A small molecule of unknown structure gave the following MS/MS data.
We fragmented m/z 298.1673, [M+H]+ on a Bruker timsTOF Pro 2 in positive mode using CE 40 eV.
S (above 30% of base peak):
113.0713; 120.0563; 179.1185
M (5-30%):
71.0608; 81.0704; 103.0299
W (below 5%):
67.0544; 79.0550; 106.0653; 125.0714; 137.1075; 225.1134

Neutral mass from [M+H]+: 298.1673 - 1.0073 = 297.1600 Da.
For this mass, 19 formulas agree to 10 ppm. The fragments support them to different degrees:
C13H20FN5O2 -0.3 ppm, 99%
C14H24N3O2P -2.0 ppm, 99%
C16H19N5O +3.6 ppm, 100%
C13H23N5OS -7.8 ppm, 99%
Assigned: C16H19N5O; ppm error +3.6; rings + double bonds 10.
Taking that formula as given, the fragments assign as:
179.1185 C10H15N2O+, loss of C6H5N3
120.0563 C6H6N3+, loss of C10H14N2O
113.0713 C5H9N2O+, loss of C11H11N3
103.0299 C6H3N2+, loss of C10H17N3O
81.0704 C6H9+, loss of C10H11N5O
Confirmed: CCc1nnc(CC2CCC(Nc3ccc(C#N)cn3)C2)o1 (C16H19N5O).
